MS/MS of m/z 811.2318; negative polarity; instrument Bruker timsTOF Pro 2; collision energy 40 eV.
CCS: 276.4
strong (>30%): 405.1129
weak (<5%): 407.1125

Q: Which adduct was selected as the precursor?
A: [2M-H]-
Q: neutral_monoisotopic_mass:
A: 406.1199
Q: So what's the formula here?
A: C19H22N2O6S
